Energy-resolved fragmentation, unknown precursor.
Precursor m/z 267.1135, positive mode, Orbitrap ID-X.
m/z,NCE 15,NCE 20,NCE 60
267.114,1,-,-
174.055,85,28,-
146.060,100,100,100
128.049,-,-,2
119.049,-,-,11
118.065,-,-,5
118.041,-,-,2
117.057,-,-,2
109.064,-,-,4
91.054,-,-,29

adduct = [M+H]+
fragments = 174.055 C10H8NO2+, 146.060 C9H8NO+, 119.049 C8H7O+, 91.054 C7H7+
formula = C16H14N2O2
smiles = O=C(CN1Cc2ccccc2C1=O)Nc1ccccc1
